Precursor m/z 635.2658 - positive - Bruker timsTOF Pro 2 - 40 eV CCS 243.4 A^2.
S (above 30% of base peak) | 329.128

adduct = [2M+Na]+
formula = C16H19FN2O3
